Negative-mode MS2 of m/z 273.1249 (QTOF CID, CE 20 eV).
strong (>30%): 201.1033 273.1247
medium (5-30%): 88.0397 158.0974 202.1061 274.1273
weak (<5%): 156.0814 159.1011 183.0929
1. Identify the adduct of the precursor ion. [M-H]-
2. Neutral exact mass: 274.1317
3. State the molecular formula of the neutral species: C15H18N2O3
4. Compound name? 3-[3-(1-methyl-1H-indol-3-yl)propanamido]propanoic acid
5. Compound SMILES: Cn1cc(CCC(=O)NCCC(=O)O)c2ccccc21
